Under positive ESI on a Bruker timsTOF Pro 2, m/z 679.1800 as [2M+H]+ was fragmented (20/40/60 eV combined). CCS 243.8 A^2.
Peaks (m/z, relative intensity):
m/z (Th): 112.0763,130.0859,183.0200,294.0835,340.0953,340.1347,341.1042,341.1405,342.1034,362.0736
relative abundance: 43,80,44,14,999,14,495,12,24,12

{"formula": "C16H18ClNO5", "groups": "carboxylic acid, amide, benzene ring, pyrrolidine, aryl chloride", "smiles": "CC1(C(=O)O)CCN(C(=O)Cc2cc(Cl)c3c(c2)OCCO3)C1"}
